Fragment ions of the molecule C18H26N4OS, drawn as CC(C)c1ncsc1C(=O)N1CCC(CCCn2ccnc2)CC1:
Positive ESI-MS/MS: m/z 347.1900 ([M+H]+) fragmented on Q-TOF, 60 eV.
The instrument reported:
mass=99.0265; intensity=999
mass=154.0327; intensity=991; annotation=C7H8NOS+
mass=126.0377; intensity=727; annotation=C6H8NS+
mass=136.0221; intensity=355; annotation=C7H6NS+
mass=69.0448; intensity=302; annotation=C3H5N2+
mass=98.0062; intensity=280
mass=127.0215; intensity=180
mass=109.0110; intensity=178; annotation=C6H5S+
mass=126.0014; intensity=137
mass=65.0388; intensity=85; annotation=C5H5+
mass=97.0108; intensity=80; annotation=C5H5S+
mass=112.0218; intensity=63; annotation=C5H6NS+
mass=128.0311; intensity=52
mass=156.0292; intensity=51
mass=70.9951; intensity=44
